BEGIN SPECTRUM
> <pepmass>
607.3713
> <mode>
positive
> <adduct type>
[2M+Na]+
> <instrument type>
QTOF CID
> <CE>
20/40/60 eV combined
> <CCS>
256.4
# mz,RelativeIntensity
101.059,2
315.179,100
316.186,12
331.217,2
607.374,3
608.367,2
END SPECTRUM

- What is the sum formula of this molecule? C15H24N4O2
- Formula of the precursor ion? C30H48N8NaO4+
- Write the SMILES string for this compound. CC(C)c1nnc2n1CCN(C(=O)COC1CCCC1)C2
